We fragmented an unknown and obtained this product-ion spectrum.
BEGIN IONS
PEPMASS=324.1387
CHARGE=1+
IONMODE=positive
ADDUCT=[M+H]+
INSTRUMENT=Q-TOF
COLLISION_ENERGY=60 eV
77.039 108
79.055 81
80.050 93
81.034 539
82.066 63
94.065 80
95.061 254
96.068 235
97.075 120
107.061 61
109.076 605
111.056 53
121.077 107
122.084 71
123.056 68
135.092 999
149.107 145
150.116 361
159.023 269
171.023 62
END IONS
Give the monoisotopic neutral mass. 323.1304. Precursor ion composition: C15H22N3O3S+. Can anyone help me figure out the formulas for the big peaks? 135.092 C8H11N2+; 109.076 C6H9N2+; 81.034 C5H5O+. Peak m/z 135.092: C8H11N2+. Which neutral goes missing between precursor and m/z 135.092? C7H11NO3S. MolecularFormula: C15H21N3O3S. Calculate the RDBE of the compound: 7. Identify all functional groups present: sulfonamide, furan, pyrazole. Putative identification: 1-(but-3-en-1-yl)-N-[(furan-2-yl)methyl]-N,3,5-trimethyl-1H-pyrazole-4-sulfonamide. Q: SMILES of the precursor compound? C=CCCn1nc(C)c(S(=O)(=O)N(C)Cc2ccco2)c1C.
